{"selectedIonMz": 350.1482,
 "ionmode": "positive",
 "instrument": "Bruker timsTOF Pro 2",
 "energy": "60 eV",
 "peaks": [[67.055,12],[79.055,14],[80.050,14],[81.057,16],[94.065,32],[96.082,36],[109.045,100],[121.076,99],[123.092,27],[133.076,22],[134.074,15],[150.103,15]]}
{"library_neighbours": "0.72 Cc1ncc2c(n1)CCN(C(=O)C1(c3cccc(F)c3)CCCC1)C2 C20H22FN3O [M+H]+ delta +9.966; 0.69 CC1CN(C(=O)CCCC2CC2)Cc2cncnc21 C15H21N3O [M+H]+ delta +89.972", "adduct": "[M+H]+", "formula": "C18H18F3N3O", "smiles": "CC1CN(C(=O)CC(c2ccccc2)C(F)(F)F)Cc2cncnc21"}
